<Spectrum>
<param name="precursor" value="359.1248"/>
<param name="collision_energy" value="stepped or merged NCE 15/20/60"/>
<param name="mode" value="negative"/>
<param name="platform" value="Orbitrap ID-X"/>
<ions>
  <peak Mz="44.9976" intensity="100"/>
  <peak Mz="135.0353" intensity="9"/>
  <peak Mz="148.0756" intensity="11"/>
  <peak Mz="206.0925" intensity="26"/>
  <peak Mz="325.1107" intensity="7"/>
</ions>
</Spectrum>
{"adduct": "[M+HCOO]-", "formula": "C17H18N2O4", "smiles": "O=C(NCc1cc(-c2ccc3c(c2)OCCO3)on1)C1CCC1"}
